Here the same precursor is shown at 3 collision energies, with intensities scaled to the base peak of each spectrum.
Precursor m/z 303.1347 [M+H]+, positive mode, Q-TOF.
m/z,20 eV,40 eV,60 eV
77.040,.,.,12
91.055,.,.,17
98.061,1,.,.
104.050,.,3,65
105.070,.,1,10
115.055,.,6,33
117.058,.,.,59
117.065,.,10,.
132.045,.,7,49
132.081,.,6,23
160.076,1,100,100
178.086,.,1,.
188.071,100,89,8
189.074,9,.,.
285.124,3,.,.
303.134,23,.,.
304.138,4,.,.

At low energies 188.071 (C11H10NO2+) dominates the spectrum; 160.076 (C10H10NO+) does so at high energies.
Key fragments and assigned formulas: 188.071 C11H10NO2+; 160.076 C10H10NO+; 132.081 C9H10N+; 132.045 C8H6NO+; 117.058 C8H7N+; 115.055 C9H7+; 104.050 C7H6N+; 77.040 C6H5+
Based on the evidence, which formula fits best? C16H18N2O4
Canonical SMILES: O=C(O)C1CCN(C(=O)c2cccc(N3CCCC3=O)c2)C1
